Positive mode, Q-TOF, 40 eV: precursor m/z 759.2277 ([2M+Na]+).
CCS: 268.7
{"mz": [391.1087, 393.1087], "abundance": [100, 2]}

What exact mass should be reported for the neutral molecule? 368.1195. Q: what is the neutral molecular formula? C20H20N2O3S. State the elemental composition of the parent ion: C40H40N4NaO6S2+.
